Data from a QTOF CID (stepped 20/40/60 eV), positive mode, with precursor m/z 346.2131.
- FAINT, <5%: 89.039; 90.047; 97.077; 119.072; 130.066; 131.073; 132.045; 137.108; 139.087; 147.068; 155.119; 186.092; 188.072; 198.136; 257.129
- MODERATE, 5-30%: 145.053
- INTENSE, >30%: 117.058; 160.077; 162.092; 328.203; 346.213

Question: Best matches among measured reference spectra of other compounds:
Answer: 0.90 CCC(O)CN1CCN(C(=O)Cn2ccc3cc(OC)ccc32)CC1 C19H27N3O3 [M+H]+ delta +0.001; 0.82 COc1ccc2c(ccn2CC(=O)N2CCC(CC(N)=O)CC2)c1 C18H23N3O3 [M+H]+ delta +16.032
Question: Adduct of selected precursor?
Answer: [M+H]+
Question: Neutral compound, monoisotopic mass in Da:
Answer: 345.2052
Question: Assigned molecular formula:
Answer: C19H27N3O3
Question: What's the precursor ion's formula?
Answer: C19H28N3O3+
Question: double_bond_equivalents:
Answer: 8
Question: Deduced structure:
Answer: CC(C)(O)CN1CCN(C(=O)Cn2ccc3cc(OC)ccc32)CC1
Question: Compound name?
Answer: 1-[4-(2-hydroxy-2-methylpropyl)piperazin-1-yl]-2-(5-methoxy-1H-indol-1-yl)ethan-1-one
